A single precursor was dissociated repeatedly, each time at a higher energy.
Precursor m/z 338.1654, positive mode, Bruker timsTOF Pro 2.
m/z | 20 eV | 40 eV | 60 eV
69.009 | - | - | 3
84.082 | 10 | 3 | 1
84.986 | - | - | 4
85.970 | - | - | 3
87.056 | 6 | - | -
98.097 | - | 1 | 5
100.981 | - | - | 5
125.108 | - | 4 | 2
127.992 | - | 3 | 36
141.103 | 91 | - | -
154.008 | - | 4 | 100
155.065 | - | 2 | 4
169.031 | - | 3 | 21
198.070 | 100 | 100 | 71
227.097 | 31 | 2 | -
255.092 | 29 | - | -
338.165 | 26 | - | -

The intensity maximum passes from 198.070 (C8H12N3OS+) at low energy to 154.008 (C5H4N3OS+) at high energy.
Ion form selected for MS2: [M+H]+
Formula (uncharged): C15H23N5O2S
Canonical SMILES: s1c(NC(=O)N2CC(=O)N(CC3CC3)C2)nnc1C(CC)CC
Substance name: 3-(cyclopropylmethyl)-4-oxo-N-[5-(pentan-3-yl)-1,3,4-thiadiazol-2-yl]imidazolidine-1-carboxamide
